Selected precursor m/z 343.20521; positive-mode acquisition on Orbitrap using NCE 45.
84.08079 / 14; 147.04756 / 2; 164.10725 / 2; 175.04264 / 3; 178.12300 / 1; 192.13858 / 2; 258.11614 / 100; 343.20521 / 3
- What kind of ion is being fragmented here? [M+H]+
- Neutral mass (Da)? 342.1977
- Based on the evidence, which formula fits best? C17H30N2O3S
- Which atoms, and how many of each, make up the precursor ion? C17H31N2O3S+
- Which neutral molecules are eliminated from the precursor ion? C5H11N (piperidine) to 258.11614
- Are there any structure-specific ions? 84.08079 = tetrahydropyridinium (piperidine type)
- Groups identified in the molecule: amide, sulfone, tertiary amine, piperidine, pyrrolidine
- Which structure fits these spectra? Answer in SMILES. O=C(CC1CCCS(=O)(=O)C1)N1CCCC1CN1CCCCC1
